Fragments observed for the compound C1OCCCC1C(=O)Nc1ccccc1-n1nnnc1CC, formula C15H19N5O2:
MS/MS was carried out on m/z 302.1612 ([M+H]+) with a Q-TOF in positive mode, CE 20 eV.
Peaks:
85.0657 8
113.0603 4
134.0722 3
162.1031 100
174.1031 3
190.1096 38
CCS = 167.4
